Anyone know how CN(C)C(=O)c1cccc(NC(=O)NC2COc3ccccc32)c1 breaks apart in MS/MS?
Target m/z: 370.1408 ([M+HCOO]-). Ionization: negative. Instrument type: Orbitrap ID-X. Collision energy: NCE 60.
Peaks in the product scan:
41.9979:48[CNO-] 44.9976:21 92.0498:8[C6H6N-] 93.0338:8[C6H5O-] 134.0602:5[C8H8NO-] 135.0919:11[C8H11N2-] 161.0710:3[C9H9N2O-] 163.0865:100[C9H11N2O-] 188.0817:6[C10H10N3O-]
